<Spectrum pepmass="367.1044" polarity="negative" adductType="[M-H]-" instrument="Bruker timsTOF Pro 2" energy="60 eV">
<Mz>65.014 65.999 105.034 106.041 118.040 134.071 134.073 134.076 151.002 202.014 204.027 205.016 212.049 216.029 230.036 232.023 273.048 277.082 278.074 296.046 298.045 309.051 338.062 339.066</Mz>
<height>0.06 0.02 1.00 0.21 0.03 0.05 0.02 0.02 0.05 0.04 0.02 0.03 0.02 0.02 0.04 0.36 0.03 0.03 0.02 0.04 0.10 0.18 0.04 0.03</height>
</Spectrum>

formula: C19H17FN4OS
smiles: CCn1ccc(Cc2nc3sc(C)c(-c4ccc(F)cc4)c3c(=O)[nH]2)n1
name: 2-[(1-ethyl-1H-pyrazol-3-yl)methyl]-5-(4-fluorophenyl)-6-methyl-3H,4H-thieno[2,3-d]pyrimidin-4-one
